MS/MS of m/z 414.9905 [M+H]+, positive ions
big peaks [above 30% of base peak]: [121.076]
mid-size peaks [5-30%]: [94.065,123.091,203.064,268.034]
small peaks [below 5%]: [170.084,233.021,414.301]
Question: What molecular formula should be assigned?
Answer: C15H14N2O4S4
Question: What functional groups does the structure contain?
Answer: aniline nitrogen, sulfonamide, benzene ring, thiophene
Question: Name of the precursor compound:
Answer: N-{2-methyl-6-[(2-thienylsulfonyl)amino]phenyl}-2-thiophenesulfonamide
Question: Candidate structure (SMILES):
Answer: Cc1cccc(NS(=O)(=O)c2cccs2)c1NS(=O)(=O)c1cccs1
Question: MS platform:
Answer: Orbitrap ID-X
Question: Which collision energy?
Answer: merged NCE 20/30/60
